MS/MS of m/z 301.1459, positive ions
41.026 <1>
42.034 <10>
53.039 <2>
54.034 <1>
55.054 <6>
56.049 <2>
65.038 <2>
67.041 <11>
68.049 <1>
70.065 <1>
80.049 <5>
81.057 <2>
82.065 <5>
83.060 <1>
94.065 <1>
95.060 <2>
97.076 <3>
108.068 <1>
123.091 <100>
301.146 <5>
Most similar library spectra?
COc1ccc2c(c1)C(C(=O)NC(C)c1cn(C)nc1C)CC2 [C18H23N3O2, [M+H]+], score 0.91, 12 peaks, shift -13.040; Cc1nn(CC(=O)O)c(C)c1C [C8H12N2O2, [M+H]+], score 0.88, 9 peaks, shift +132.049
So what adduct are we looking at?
[M+H]+
Candidate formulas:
C16H17FN4O (-0.1 ppm), C8H19ClF2N8 (-1.0 ppm), C11H17F5N4 (+4.3 ppm); 15 CHNOPSFCl formulas within 5 ppm
Composition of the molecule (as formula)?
C16H17FN4O
Annotate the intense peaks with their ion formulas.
123.091 C7H11N2+, 97.076 C5H9N2+, 80.049 C5H6N+
Unsaturation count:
10
Structure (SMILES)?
c1(C(C)n2nc(C)cc2C)nc(-c2ccc(F)c(C)c2)no1
Instrument:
Orbitrap ID-X, MSn scans merged into one pseudo-MS2
Collision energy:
merged NCE 20/30/40/60
